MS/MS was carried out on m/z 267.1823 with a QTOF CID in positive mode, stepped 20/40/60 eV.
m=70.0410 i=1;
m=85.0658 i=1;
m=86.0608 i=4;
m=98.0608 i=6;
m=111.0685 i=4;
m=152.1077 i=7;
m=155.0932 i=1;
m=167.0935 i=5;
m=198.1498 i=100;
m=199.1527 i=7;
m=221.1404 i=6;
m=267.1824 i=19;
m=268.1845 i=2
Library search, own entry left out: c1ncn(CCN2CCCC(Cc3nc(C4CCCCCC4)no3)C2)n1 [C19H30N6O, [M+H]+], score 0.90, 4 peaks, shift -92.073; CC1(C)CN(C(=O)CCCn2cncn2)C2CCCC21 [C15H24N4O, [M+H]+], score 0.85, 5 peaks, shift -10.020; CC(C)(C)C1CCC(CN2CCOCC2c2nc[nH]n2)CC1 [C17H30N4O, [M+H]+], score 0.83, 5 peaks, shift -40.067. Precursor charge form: [M+H]+. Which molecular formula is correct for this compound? C13H22N4O2. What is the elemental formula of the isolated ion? C13H23N4O2+. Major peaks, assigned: 221.1404 C11H17N4O+; 198.1498 C11H20NO2+; 167.0935 C7H11N4O+; 152.1077 C9H14NO+; 98.0608 C5H8NO+. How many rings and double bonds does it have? 5. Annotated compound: 4-[(3-ethoxycyclobutyl)methyl]-3-(1H-1,2,4-triazol-3-yl)morpholine. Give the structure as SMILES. C1C(CN2CCOCC2c2nc[nH]n2)CC1OCC.
